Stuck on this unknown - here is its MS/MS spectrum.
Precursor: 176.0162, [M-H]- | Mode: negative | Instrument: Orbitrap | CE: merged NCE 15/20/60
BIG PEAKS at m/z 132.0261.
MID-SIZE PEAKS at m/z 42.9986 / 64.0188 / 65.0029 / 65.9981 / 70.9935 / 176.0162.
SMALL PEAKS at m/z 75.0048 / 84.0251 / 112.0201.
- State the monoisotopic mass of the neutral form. 177.0237
- Assign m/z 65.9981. C3NO-
- Which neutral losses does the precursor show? CO2 (carbon dioxide) to 132.0261
- Elemental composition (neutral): C6H5F2NO3
- Equivalents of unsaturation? 4
- Candidate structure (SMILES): c1(C)noc(C(F)F)c1C(=O)O
